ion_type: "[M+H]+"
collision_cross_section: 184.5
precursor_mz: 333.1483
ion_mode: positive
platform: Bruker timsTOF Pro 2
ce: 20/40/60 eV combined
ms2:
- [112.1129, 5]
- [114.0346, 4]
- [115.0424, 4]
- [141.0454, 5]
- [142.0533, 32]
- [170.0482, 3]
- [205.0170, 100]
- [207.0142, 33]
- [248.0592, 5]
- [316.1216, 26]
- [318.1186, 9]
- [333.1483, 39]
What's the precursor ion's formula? C17H22ClN4O+
What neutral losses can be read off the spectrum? H3N (ammonia) to 316.1216
What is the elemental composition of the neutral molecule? C17H21ClN4O
Q: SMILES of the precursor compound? CC(N)C1CCCN(C(=O)c2ccn(-c3cccc(Cl)c3)n2)C1
Record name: 1-{1-[1-(3-chlorophenyl)-1H-pyrazole-3-carbonyl]piperidin-3-yl}ethan-1-amine
